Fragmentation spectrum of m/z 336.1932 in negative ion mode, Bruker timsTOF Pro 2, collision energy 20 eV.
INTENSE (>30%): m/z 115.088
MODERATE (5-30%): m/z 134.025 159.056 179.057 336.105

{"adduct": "[M+HCOO]-", "neutral_mass": "291.1947", "formula": "C16H25N3O2", "precursor_ion": "C17H26N3O4-", "fragments": "115.088 C5H11N2O-", "smiles": "CCCNC(=O)CNC(=O)NCC(C)c1cccc(C)c1"}
